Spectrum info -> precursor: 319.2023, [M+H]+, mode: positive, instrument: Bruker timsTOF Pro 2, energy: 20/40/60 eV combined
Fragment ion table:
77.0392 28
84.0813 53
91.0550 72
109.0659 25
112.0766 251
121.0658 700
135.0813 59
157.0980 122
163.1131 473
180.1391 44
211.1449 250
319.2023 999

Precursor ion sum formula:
C18H27N2O3+
Peak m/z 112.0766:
C6H10NO+
Hallmark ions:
77.0392 = phenyl
Formula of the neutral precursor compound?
C18H26N2O3
Structure, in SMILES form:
CC(C)(CNC(=O)C1CCCCC(=O)N1)c1ccc(OC)cc1
Which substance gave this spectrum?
N-[2-(4-methoxyphenyl)-2-methylpropyl]-7-oxoazepane-2-carboxamide
